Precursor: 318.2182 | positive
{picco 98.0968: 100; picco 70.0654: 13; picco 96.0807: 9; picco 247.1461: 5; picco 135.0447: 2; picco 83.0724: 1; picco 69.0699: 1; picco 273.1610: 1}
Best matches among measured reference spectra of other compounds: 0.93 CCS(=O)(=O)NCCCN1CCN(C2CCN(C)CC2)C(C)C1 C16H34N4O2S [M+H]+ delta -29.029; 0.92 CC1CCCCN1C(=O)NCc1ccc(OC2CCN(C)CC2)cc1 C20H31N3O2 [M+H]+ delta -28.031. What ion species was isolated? [M+H]+. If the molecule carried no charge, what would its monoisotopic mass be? 317.2103. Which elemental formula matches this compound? C18H27N3O2. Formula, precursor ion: C18H28N3O2+. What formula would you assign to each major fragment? 247.1461 C14H19N2O2+, 98.0968 C6H12N+, 96.0807 C6H10N+, 70.0654 C4H8N+. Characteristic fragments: 70.0654 = pyrrolinium (proline/pyrrolidine immonium). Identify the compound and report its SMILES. CN1CCC(N2CCC(NC(=O)c3cccc(CO)c3)C2)CC1. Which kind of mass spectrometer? Bruker timsTOF Pro 2. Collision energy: 40 eV. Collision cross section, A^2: 181.6.
